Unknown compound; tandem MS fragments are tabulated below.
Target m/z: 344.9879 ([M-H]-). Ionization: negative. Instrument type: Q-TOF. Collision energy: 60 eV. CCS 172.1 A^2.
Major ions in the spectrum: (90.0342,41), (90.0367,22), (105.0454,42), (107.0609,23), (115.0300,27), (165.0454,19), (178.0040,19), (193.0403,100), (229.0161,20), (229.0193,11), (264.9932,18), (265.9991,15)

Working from [M-H]-: M = 344.9879 + 1.0073 = 345.9952 Da.
Accurate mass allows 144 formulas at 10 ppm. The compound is C13H12Cl2N2O3S (+1.8 ppm, 8 rings plus double bonds).
Assigned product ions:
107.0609 C6H7N2-, loss of C7H4Cl2O3S
105.0454 C6H5N2-, loss of C7H6Cl2O3S
90.0342 C6H4N-, loss of C7H7Cl2NO3S
Explained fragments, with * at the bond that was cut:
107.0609 *Nc1ncccc1C
105.0454 *Nc1ncccc1C
90.0342 *c1ncccc1C
Formula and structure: C13H12Cl2N2O3S; COc1c(S(=O)(=O)Nc2ncccc2C)ccc(Cl)c1Cl
